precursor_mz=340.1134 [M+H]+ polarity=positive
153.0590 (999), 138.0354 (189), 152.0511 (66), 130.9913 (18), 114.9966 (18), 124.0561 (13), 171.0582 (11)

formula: C15H18FN3O3S
fragments: 152.0511 C8H7FNO+; 138.0354 C7H5FNO+
groups: aniline nitrogen, sulfonamide, benzene ring, imidazole, aryl fluoride
name: 4-{[1-(butan-2-yl)-1H-imidazol-4-yl]sulfonyl}-5-fluoro-3,4-dihydro-2H-1,4-benzoxazine
smiles: CCC(C)n1cnc(S(=O)(=O)N2CCOc3cccc(F)c32)c1
instrument: Bruker timsTOF Pro 2
collision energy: 40 eV
ccs: 175.6
